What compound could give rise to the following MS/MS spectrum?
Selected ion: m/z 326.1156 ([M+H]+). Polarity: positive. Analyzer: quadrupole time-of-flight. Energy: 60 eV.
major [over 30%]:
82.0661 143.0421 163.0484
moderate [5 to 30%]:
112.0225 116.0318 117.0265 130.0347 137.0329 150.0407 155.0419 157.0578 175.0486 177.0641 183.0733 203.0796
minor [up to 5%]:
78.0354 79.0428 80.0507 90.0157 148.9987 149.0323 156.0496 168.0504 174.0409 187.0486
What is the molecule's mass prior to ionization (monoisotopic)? 325.1072. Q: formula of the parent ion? C12H19F3N3O2S+. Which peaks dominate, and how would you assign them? 203.0796 C9H10F3N2+, 183.0733 C9H9F2N2+, 175.0486 C7H6F3N2+, 163.0484 C6H6F3N2+, 155.0419 C7H5F2N2+, 143.0421 C6H5F2N2+, 137.0329 C4H4F3N2+, 82.0661 C5H8N+. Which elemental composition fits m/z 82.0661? C5H8N+. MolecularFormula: C12H18F3N3O2S. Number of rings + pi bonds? 4. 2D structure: CCCS(=O)(=O)N1CCC(c2nc(C(F)(F)F)c[nH]2)CC1.
